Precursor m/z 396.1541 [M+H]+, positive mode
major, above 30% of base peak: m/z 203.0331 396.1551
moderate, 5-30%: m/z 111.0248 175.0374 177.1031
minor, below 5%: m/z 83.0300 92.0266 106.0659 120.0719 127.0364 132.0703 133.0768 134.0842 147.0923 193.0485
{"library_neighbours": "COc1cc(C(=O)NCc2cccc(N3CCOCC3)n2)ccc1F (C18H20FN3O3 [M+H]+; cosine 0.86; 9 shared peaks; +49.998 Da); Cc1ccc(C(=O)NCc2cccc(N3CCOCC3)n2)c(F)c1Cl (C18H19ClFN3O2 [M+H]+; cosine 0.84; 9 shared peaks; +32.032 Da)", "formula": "C19H20F3N3O3", "smiles": "O=C(NCc1cccc(N2CCOCC2)n1)c1cccc(OCC(F)(F)F)c1", "instrument": "Bruker timsTOF Pro 2", "collision_energy": "stepped 20/40/60 eV"}
